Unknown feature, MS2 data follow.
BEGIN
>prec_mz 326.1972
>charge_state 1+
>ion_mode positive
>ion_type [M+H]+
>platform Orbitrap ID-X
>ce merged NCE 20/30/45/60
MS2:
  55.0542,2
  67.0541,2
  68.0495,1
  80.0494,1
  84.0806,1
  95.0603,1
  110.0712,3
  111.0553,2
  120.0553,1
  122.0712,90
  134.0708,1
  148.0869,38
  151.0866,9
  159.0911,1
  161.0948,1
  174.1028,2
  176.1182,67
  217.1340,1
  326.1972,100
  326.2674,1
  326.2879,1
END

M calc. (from [M+H]+): 326.1972 - 1.0073 = 325.1899 Da
Candidates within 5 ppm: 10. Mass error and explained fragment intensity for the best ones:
C18H31NS2 +0.4 ppm, 3%
C18H23N5O -1.0 ppm, 100%
C10H25ClFN9 -1.9 ppm, 7%
C13H23F4N5 +3.0 ppm, 4%
C15H24FN5O2 -4.6 ppm, 100%
Tie-break: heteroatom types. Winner C18H23N5O (-1.0 ppm, RDBE 10); runner-up C15H24FN5O2 needs more element kinds.
Interpreting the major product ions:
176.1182 C10H14N3+, loss of C8H10N2O
151.0866 C8H11N2O+, loss of C10H13N3
148.0869 C8H10N3+, loss of C10H14N2O
122.0712 C6H8N3+, loss of C12H16N2O
We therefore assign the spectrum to C1CC(n2nc3c(cc2=O)CCCC3)CCN1c1nccc(C)n1, a compound of formula C18H23N5O.
